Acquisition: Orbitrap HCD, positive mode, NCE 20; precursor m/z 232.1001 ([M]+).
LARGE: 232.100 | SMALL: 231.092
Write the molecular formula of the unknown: C16H12N2. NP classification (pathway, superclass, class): Alkaloids; Tryptophan alkaloids. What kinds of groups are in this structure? benzene ring, indole. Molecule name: 1H,1'H-3,3'-biindole. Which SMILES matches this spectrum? c1ccc2c(-c3c[nH]c4ccccc34)c[nH]c2c1. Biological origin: Clonostachys rosea.
